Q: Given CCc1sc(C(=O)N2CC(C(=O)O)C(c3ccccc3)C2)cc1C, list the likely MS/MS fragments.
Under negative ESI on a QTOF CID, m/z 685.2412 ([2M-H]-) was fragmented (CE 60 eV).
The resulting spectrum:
- [117.0718 100] C9H9-
- [125.0426 15] C7H9S-
- [168.0473 11] C8H10NOS-
- [172.0793 2]
- [342.1165 11] C19H20NO3S-
